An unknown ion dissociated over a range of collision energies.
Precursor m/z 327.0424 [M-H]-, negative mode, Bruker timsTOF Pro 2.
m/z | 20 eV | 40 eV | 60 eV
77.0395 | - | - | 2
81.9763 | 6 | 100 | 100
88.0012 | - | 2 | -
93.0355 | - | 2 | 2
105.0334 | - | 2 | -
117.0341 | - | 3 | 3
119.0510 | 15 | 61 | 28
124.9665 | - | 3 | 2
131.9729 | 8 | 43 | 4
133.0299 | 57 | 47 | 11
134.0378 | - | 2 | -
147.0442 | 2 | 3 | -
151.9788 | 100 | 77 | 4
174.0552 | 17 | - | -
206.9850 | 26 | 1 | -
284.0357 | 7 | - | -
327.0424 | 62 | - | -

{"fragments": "206.9850 C6H2F3N2OS-, 174.0552 C10H8NO2-, 151.9788 C4HF3NS-, 133.0299 C8H5O2-, 131.9729 C4F2NS-", "formula": "C14H11F3N2O2S", "smiles": "O=C(NCc1nc(C(F)(F)F)cs1)C1COc2ccccc21"}
